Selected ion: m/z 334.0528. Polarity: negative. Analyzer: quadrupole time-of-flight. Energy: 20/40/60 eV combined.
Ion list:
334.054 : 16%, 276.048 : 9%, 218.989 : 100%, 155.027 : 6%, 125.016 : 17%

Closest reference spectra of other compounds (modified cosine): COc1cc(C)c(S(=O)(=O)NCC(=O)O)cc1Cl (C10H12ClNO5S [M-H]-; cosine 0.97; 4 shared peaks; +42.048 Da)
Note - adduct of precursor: [M-H]-
If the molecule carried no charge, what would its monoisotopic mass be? 335.0594
Which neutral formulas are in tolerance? C13H18ClNO5S (+2.0 ppm), C11H15ClFN5O2S (-5.4 ppm), C12H13N7OS2 (-6.6 ppm); 91 CHNOPSFCl formulas within 10 ppm
Which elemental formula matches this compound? C13H18ClNO5S
What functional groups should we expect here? carboxylic acid, methoxy, sulfonamide, benzene ring, aryl chloride
In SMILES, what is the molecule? CCCN(CC(=O)O)S(=O)(=O)c1cc(Cl)c(OC)cc1C
